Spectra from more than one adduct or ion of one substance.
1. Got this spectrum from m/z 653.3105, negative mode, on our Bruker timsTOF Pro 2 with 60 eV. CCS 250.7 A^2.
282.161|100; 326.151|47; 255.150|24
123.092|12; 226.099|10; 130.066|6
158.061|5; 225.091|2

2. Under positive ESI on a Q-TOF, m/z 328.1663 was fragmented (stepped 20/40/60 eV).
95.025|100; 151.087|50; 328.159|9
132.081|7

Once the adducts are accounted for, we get 327.1589 from 653.3105 as [2M-H]-; 327.1590 from 328.1663 as [M+H]+.
Question: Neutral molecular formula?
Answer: C18H21N3O3
Question: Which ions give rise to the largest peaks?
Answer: from the [M+H]+ precursor, 151.087 C8H11N2O+; 132.081 C9H10N+; 95.025 C4H3N2O+
Question: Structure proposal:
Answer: CC(C)(C)n1cc(C(=O)N2Cc3ccccc3CC2C(=O)O)cn1
